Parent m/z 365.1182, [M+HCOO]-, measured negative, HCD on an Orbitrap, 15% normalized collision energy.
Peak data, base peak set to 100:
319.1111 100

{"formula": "C14H14F2N6O", "groups": "alcohol; aniline nitrogen; benzene ring; pyrazole; pyrimidine; aryl fluoride", "smiles": "Cn1ncc2c(NCCO)nc(Nc3ccc(F)c(F)c3)nc21", "name": "2-((6-((3,4-difluorophenyl)amino)-1-methyl-1H-pyrazolo[3,4-d]pyrimidin-4-yl)amino)ethanol"}
